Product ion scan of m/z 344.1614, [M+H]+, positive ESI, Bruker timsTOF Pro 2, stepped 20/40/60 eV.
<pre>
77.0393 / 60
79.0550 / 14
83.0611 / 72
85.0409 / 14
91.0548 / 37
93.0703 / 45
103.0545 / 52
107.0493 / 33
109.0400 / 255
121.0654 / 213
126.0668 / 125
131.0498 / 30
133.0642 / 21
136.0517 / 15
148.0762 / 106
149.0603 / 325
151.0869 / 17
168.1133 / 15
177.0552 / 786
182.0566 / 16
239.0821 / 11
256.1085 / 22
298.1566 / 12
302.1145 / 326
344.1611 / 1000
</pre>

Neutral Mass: 343.1532
Formula: C18H21N3O4
Fragments: 302.1145 C15H16N3O4+, 177.0552 C10H9O3+, 149.0603 C9H9O2+
Smiles: Cc1c(C(=O)NC(C(=O)O)c2ccc3c(c2)CCO3)cnn1C(C)C
